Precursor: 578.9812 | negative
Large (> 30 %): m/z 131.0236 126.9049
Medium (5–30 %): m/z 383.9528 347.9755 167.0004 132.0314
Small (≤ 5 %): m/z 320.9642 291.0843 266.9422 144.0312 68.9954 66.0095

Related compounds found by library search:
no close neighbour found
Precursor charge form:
[M+Cl]-
Top-ranked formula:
C18H18ClIN6O4
Q: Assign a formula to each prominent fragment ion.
347.9755 C12H7IN5-; 167.0004 C5H2ClN5-; 132.0314 C5H2N5-; 131.0236 C5HN5-; 126.9049 I-
double_bond_equivalents:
12
How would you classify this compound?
Purine nucleosides
Connectivity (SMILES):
CNC(=O)C1OC(n2cnc3c(NCc4cccc(I)c4)nc(Cl)nc32)C(O)C1O
Name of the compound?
2-Cl-IB-Meca
Which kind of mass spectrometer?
Orbitrap ID-X
Collision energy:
60% (normalized)
